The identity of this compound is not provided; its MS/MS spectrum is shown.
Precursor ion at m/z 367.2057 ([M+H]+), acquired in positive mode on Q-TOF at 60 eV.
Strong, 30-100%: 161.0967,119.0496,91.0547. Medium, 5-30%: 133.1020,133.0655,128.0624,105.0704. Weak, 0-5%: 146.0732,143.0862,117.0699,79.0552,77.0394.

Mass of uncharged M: 366.1977. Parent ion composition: C19H31N2O3S+. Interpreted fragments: 161.0967 C11H13O+, 119.0496 C8H7O+, 91.0547 C7H7+. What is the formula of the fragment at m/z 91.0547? C7H7+. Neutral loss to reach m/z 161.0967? C8H18N2O2S. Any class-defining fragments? 91.0547 = benzyl/tropylium, 77.0394 = phenyl. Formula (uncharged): C19H30N2O3S. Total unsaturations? 6. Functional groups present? secondary amine, sulfonamide, benzene ring, piperidine. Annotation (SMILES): CCCS(=O)(=O)N1CCC(NCc2cccc3c2OC(C)(C)C3)CC1.
